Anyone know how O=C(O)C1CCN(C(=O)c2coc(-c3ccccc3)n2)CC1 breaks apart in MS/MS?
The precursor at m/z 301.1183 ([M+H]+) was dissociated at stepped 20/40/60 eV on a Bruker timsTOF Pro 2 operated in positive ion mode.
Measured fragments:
mz: 89.039, int: 20 / mz: 112.076, int: 5 / mz: 116.050, int: 100 / mz: 144.045, int: 27 / mz: 172.040, int: 74 / mz: 190.050, int: 3 / mz: 201.067, int: 9 / mz: 255.113, int: 37 / mz: 283.108, int: 24 / mz: 301.119, int: 87
